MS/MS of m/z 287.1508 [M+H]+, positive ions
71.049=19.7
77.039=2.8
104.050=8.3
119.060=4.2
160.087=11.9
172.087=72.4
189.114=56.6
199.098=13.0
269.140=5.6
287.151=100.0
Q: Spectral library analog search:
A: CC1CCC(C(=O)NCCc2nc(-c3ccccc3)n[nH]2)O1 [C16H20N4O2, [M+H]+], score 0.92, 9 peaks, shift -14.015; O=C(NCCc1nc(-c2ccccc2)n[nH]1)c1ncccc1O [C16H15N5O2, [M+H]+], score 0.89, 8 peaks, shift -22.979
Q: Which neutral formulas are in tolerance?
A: C10H21F3N4S (-1.3 ppm), C15H18N4O2 (+1.9 ppm), C15H26OS2 (+3.6 ppm), C10H18F4N4O (+6.5 ppm), C8H23FN6S2 (+8.9 ppm); 23 CHNOPSFCl formulas within 10 ppm
Q: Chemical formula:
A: C15H18N4O2
Q: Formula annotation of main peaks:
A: 189.114 C10H13N4+, 172.087 C10H10N3+, 71.049 C4H7O+
Q: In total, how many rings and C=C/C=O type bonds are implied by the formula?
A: 9
Q: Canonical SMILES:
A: O=C(NCCc1nc(-c2ccccc2)n[nH]1)C1CCCO1
Q: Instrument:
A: Bruker timsTOF Pro 2
Q: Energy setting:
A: stepped 20/40/60 eV
Q: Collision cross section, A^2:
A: 168.5
